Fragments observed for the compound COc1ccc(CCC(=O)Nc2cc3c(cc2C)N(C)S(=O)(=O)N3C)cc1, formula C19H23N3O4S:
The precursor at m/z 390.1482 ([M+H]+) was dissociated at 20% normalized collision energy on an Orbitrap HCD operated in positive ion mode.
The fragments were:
{"mz_array": [326.1861, 390.1479, 121.0643, 164.1178, 228.0799, 147.0911, 310.1160, 311.1620], "intensity_array": [1.00, 0.63, 0.37, 0.12, 0.10, 0.08, 0.07, 0.04], "assignment": ["C19H24N3O2+", "C19H24N3O4S+", "C8H9O+", "C9H14N3+", "C9H14N3O2S+", "C9H11N2+", "", "C18H21N3O2+"]}
